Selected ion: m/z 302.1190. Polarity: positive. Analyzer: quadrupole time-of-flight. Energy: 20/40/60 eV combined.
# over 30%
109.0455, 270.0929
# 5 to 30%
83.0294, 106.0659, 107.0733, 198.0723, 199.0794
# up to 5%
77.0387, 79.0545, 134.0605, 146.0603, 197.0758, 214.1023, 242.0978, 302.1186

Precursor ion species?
[M+H]+
What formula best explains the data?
C17H16FNO3
Any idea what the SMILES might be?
COC(=O)c1ccc(C)c(NC(=O)Cc2ccc(F)cc2)c1
Name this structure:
methyl 3-[2-(4-fluorophenyl)acetamido]-4-methylbenzoate
